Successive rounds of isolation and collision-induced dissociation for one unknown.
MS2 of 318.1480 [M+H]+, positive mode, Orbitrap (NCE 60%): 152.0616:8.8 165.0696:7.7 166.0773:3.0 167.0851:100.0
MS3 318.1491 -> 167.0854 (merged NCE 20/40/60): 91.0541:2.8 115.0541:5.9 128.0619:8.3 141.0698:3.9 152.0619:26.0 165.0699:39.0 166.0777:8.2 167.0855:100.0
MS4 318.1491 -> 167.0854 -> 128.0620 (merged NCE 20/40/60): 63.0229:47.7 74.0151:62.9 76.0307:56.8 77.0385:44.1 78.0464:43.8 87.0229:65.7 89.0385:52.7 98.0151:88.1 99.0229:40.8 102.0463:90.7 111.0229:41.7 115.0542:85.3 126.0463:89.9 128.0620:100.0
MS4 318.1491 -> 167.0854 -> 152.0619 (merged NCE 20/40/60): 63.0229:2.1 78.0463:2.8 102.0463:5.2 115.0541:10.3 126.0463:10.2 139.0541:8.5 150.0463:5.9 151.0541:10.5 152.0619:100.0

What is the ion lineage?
C21H20NO2+ -(C8H9NO2)-> C13H11+ -(C3H3)-> C10H8+
C21H20NO2+ -(C8H9NO2)-> C13H11+ -(CH3)-> C12H8+
Q: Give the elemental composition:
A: C21H19NO2
Q: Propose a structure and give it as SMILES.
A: c1cccc(-c2ccc(CNCc3ccc(C(=O)O)cc3)cc2)c1
